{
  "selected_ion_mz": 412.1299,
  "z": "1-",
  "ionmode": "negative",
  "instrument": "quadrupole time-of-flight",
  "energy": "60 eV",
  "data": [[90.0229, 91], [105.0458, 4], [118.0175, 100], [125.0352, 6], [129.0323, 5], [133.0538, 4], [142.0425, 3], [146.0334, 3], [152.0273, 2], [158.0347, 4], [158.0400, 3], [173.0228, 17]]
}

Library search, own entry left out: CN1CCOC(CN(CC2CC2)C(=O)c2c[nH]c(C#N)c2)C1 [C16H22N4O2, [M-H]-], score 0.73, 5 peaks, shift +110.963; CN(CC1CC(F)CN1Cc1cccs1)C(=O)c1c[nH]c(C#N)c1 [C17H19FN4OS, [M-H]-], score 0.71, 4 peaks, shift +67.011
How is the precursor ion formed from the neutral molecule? [M-H]-
Neutral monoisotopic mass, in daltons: 413.1367
Chemical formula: C19H20ClN7O2
SMILES: Cn1nnc2cc(C(=O)NCC(=O)N3CCN(c4ccc(Cl)cc4)CC3)cnc21
